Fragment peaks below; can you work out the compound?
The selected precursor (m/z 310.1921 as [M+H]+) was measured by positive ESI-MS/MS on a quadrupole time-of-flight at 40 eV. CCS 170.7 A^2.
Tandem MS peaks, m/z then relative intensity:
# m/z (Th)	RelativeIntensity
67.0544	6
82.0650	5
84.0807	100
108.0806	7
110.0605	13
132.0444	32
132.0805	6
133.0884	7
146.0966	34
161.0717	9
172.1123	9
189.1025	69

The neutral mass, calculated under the [M+H]+ assumption, is 310.1921 - 1.0073 = 309.1848 Da.
Even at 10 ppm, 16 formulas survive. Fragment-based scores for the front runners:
C16H24FN3O2 -1.4 ppm, 100%
C19H23N3O +2.3 ppm, 100%
C17H28NO2P -3.0 ppm, 100%
C16H27N3OS -8.6 ppm, 100%
Candidate C19H23N3O preferred (+2.3 ppm, RDBE 10); candidates such as C16H24FN3O2 achieve the same coverage only with more heteroatom kinds.
Proposed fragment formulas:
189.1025 C11H13N2O+, loss of C8H11N
146.0966 C10H12N+, loss of C9H12N2O
132.0444 C8H6NO+, loss of C11H18N2
110.0605 C6H8NO+, loss of C13H16N2
84.0807 C5H10N+, loss of C14H14N2O; tetrahydropyridinium (piperidine type)
Interpreted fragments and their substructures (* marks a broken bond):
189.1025 *CCN(CC*)C(=O)Nc1ccccc1
110.0605 *C(=O)N1CCC(*)CC1
84.0807 *C1CCN(*)CC1
So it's N1(C(=O)Nc2ccccc2)CCC(N(C)c2ccccc2)CC1, which fits C19H23N3O.
